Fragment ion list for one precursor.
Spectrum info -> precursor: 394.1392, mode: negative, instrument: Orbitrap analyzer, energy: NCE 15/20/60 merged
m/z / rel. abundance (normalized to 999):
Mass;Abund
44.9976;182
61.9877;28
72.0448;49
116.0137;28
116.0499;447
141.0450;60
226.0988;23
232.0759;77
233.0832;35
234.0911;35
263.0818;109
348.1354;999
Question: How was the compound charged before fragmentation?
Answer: [M+HCOO]-
Question: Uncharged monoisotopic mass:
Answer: 349.1426
Question: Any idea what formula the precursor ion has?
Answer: C21H20N3O5-
Question: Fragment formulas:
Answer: 348.1354 C20H18N3O3-, 116.0499 C8H6N-, 44.9976 CHO2-
Question: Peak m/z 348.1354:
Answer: C20H18N3O3-
Question: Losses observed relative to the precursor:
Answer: CH2O2 (formic acid from the adduct) to 348.1354
Question: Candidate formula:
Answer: C20H19N3O3
Question: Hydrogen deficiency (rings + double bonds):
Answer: 13
Question: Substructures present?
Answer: amide; secondary amine; benzene ring; indole
Question: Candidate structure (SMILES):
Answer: CNC(=O)C1Cc2c([nH]c3ccccc23)C(c2ccc3c(c2)OCO3)N1
